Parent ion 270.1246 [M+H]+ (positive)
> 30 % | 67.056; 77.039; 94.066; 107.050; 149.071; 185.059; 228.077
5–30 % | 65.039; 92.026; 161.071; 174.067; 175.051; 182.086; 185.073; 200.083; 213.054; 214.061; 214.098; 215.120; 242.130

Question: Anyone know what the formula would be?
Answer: C15H15N3O2
Question: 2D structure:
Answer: COc1cccc(-c2noc(C3(C#N)CCCC3)n2)c1
Question: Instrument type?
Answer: Bruker timsTOF Pro 2
Question: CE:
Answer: 40 eV
Question: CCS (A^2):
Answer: 165.4
